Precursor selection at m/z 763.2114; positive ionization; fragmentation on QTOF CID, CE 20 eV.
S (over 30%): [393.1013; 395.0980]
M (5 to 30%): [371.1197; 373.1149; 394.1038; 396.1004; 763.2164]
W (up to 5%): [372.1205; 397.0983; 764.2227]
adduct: [2M+Na]+
formula: C17H23ClN2O3S
